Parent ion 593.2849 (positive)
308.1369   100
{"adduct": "[2M+Na]+", "formula": "C16H19N3O2", "instrument": "Bruker timsTOF Pro 2", "collision_energy": "40 eV", "ccs": "236.9"}
